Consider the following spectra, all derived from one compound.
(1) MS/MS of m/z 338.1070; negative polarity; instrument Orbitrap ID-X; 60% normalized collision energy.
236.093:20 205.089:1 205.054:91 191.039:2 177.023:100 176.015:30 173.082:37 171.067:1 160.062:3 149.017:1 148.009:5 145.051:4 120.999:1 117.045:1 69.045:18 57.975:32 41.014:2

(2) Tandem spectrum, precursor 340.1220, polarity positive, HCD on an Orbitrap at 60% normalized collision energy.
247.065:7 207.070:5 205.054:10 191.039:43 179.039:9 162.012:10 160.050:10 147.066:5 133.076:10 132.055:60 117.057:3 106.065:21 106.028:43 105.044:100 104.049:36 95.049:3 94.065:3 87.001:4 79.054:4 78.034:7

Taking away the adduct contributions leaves 339.1143 from 338.1070 as [M-H]-, 339.1147 from 340.1220 as [M+H]+.
FORMULA	C17H17N5OS
FRAGMENTS	from the [M-H]- precursor, 205.054 C9H9N4S-; 177.023 C7H5N4S-; 173.082 C9H9N4-; 145.051 C7H5N4-; 57.975 CNS-
SMILES	CCn1c(SCC(=O)Nc2ccccc2)nnc1-c1cccnc1
